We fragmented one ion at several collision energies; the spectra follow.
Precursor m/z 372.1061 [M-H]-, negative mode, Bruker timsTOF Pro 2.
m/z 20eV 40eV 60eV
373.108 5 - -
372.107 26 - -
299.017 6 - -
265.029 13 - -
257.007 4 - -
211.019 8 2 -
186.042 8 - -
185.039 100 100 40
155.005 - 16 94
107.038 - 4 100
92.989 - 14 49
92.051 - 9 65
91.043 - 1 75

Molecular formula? C15H23N3O4S2. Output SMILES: CCN(CC)C(=O)CSCC(=O)Nc1ccc(S(=O)(=O)NC)cc1.
